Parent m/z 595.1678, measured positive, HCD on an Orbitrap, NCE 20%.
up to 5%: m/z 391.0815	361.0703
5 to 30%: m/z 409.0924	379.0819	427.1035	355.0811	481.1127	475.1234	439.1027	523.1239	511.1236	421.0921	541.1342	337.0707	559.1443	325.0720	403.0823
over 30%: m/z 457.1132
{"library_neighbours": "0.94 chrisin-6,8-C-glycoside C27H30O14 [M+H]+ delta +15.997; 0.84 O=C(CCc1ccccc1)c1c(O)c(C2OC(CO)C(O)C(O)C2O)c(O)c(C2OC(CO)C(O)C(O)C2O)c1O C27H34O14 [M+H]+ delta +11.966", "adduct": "[M+H]+", "neutral_mass": "594.1585", "formula": "C27H30O15", "class": "Isoflavonoids / Isoflavonoid C-glycosides", "np_class": "Shikimates and Phenylpropanoids / Isoflavonoids", "name": "Paniculatin", "smiles": "O=c1c(-c2ccc(O)cc2)coc2c(C3OC(CO)C(O)C(O)C3O)c(O)c(C3OC(CO)C(O)C(O)C3O)c(O)c12"}
